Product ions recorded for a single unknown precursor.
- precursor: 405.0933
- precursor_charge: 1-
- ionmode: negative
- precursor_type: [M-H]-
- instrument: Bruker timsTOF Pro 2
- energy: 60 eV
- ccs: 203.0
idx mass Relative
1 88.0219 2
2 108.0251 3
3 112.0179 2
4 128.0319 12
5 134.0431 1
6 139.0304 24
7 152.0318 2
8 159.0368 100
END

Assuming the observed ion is [M-H]-, M is 405.0933 + 1.0073 = 406.1006 Da.
Accurate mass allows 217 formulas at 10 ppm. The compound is C19H17ClF2N4O2 (-0.6 ppm, 12 rings plus double bonds).
Product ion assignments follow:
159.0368 C9H4FN2-, loss of C10H12ClFN2O2
139.0304 C9H3N2-, loss of C10H13ClF2N2O2
Pretty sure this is O=C(NCCO)c1ccc(NCc2ccn(-c3ccc(F)cc3F)n2)cc1Cl - formula checks out as C19H17ClF2N4O2.
